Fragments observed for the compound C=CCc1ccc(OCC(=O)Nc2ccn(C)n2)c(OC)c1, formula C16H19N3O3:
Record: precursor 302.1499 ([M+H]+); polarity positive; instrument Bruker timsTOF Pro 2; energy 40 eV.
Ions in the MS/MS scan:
96.0562   0.17 [C4H6N3+], 97.0641   1.00 [C6H9O+], 104.0626   0.13 [C8H8+], 110.0719   0.58 [C5H8N3+], 117.0705   0.17 [C9H9+], 131.0497   0.11 [C9H7O+], 132.0574   0.15, 162.0680   0.56
Ion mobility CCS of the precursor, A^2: 175.3
